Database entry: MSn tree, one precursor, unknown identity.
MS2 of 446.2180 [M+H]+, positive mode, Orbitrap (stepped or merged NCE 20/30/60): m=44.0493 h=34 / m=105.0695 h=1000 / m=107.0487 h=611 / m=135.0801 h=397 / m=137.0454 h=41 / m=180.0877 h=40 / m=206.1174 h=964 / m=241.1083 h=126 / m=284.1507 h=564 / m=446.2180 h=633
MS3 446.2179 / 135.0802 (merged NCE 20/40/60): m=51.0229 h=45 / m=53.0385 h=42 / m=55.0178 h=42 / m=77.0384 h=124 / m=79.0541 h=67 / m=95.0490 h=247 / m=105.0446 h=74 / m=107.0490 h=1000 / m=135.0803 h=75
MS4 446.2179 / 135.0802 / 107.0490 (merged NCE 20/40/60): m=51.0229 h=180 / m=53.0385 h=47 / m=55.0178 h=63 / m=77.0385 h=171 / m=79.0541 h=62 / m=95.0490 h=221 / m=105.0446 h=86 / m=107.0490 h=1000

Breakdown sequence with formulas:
C25H28N5O3+, minus C16H17N5O2 gives C9H11O+, minus C2H4 gives C7H7O+
- Anyone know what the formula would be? C25H27N5O3
- What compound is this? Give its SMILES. CCOc1ccc(CC(=O)NCCn2ncc3c(=O)n(Cc4ccccc4C)cnc32)cc1
